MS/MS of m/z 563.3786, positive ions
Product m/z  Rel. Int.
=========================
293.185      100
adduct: [2M+Na]+
neutral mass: 270.1943
formula: C14H26N2O3
instrument: Bruker timsTOF Pro 2
collision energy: stepped 20/40/60 eV
ccs: 241.1
